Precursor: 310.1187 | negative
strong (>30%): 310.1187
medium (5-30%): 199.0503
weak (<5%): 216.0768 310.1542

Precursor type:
[M-H]-
What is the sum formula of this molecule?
C17H17N3O3
Assigned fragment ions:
199.0503 C11H7N2O2-
rdbe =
11
Substructure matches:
amide; benzene ring; furan; pyrimidine
Report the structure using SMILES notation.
O=C(CCc1nc(=O)c2ccccc2[nH]1)NCCc1ccco1
MS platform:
Orbitrap ID-X
Collision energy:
NCE 20%
